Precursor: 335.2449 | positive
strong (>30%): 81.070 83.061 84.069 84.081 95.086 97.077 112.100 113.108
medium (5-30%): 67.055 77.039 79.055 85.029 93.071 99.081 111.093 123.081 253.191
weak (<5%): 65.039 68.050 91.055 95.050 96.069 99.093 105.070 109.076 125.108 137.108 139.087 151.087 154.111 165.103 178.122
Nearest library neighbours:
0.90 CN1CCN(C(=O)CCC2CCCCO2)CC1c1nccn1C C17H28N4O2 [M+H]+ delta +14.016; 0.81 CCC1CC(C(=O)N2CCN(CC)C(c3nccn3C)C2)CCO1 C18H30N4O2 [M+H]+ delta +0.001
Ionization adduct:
[M+H]+
Which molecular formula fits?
C18H30N4O2
Major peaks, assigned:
113.108 C6H13N2+; 83.061 C4H7N2+; 81.070 C6H9+
Report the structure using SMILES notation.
O1C(C)CCC1CCC(=O)N1CCN(CC)C(c2nccn2C)C1
Instrument:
Bruker timsTOF Pro 2
Which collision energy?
60 eV
CCS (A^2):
175.5
